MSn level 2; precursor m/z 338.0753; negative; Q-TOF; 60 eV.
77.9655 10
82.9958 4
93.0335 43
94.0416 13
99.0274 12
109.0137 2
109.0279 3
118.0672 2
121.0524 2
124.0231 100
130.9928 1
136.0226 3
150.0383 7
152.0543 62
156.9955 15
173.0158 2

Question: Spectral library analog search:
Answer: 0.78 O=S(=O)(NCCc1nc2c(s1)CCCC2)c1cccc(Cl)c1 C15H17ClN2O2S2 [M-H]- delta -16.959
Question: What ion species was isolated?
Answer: [M-H]-
Question: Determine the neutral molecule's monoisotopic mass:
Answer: 339.0824
Question: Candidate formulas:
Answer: C13H17N5O2S2 (+0.6 ppm), C21H10FN3O (+5.3 ppm), C20H18ClNS (-6.7 ppm), C14H17ClF3NO3 (-6.9 ppm), C10H19Cl2N7S (+7.7 ppm); 90 CHNOPSFCl formulas within 10 ppm
Question: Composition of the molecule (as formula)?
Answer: C13H17N5O2S2
Question: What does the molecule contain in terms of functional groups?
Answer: sulfonamide, thiazole, pyrimidine
Question: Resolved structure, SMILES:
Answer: C(CNS(=O)(=O)c1cnc(N)nc1)c1nc2c(s1)CCCC2
